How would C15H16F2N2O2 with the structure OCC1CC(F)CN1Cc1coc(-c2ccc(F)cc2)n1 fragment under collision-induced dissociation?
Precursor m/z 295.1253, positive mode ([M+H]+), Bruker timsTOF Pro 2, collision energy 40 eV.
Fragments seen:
mz,intensity
101.039,7
121.046,100
148.056,11
176.051,3
